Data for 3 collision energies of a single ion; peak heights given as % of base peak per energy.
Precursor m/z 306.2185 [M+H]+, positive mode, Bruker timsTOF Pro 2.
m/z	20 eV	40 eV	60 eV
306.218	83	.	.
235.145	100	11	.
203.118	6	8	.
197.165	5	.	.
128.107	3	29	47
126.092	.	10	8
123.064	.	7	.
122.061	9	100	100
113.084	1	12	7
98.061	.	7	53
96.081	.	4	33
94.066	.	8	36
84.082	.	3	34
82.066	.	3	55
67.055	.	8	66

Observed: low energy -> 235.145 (C13H19N2O2+) base peak; high energy -> 122.061 (C7H8NO+) base peak.
Annotate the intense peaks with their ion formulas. 235.145 C13H19N2O2+; 128.107 C7H14NO+; 122.061 C7H8NO+; 113.084 C6H11NO+; 98.061 C5H8NO+; 96.081 C6H10N+; 94.066 C6H8N+; 84.082 C5H10N+. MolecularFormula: C17H27N3O2. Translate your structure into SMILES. COC1CC(CN2CCCC2)N(Cc2ncc(C3CC3)o2)C1.
